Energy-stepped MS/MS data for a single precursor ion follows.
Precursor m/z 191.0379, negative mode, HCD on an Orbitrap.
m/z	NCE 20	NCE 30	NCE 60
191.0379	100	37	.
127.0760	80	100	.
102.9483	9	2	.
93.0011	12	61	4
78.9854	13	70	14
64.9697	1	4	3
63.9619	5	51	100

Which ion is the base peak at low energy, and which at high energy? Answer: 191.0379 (C7H11O4S-) and 63.9619 (O2S-), respectively.
How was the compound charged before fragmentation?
[M-H]-
Can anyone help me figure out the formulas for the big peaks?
127.0760 C7H11O2-, 93.0011 C2H5O2S-, 78.9854 CH3O2S-, 63.9619 O2S-
Anyone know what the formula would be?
C7H12O4S
Proposed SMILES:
CC1CC(C(=O)O)CCS1(=O)=O
